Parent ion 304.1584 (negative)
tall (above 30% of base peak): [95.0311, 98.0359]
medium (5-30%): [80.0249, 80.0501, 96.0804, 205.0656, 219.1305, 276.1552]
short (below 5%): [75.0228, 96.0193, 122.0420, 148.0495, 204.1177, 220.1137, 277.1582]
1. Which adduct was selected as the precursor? [M-H]-
2. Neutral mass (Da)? 305.1652
3. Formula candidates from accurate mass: C14H27NO4S (-1.3 ppm), C15H20FN5O (+1.6 ppm), C12H21F2N5O2 (-2.1 ppm); 17 CHNOPSFCl formulas within 10 ppm
4. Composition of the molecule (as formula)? C15H20FN5O
5. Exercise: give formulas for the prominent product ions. 96.0193 C3H2N3O-; 95.0311 C6H4F-
6. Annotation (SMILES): CC(C)(C)CC(NC(=O)Cn1cnnn1)c1ccc(F)cc1
7. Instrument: Bruker timsTOF Pro 2
8. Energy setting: 40 eV
9. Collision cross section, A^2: 174.0
